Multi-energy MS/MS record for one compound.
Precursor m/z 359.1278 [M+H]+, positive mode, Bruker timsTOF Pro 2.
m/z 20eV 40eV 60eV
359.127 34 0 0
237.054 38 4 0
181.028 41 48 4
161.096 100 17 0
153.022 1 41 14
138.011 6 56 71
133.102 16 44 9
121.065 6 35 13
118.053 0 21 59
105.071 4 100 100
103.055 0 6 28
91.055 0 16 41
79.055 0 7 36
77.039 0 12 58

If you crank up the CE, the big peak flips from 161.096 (C11H13O+) to 105.071 (C8H9+).
Q: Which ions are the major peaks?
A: 237.054 C10H10ClN4O+, 181.028 C7H6ClN4+, 161.096 C11H13O+, 133.102 C10H13+, 121.065 C8H9O+, 105.071 C8H9+, 103.055 C8H7+, 91.055 C7H7+
Q: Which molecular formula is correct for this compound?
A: C18H19ClN4O2
Q: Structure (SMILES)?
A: C(C(O)COc1c(C)cccc1C)n1nnc(-c2cccc(Cl)c2)n1
